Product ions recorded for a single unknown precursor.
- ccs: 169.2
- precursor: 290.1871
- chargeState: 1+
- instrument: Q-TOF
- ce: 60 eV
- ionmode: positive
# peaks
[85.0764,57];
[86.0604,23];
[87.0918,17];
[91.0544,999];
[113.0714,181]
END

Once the [M+H]+ adduct is accounted for, M = 290.1871 - 1.0073 = 289.1798 Da.
Accurate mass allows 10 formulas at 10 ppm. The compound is C16H23N3O2 (+2.8 ppm, 7 rings plus double bonds).
Identify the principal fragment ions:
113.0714 C5H9N2O+, loss of C11H15NO
91.0544 C7H7+, loss of C9H17N3O2; benzyl/tropylium
85.0764 C4H9N2+, loss of C12H15NO2
The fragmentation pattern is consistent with CCC(Cc1ccccc1)NC(=O)N1CCN(C)C(=O)C1, formula C16H23N3O2.
